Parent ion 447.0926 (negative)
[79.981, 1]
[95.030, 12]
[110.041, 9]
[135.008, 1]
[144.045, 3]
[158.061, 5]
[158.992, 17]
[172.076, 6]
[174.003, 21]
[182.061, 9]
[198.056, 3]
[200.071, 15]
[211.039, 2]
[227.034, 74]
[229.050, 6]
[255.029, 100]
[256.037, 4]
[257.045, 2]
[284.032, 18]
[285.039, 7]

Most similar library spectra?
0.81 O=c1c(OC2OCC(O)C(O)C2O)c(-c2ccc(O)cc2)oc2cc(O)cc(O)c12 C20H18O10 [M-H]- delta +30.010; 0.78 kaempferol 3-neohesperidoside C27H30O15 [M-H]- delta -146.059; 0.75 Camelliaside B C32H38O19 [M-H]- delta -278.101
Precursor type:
[M-H]-
Molecular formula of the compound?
C21H20O11
Formula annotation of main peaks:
285.039 C15H9O6-, 284.032 C15H8O6-, 256.037 C14H8O5-, 255.029 C14H7O5-
Predicted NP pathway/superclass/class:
Shikimates and Phenylpropanoids; Flavonoids; Flavonols
Top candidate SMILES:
O=c1c(OC2OC(CO)C(O)C(O)C2O)c(-c2ccc(O)cc2)oc2cc(O)cc(O)c12
Known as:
Astragalin
MS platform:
Orbitrap ID-X
Which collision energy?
NCE 60
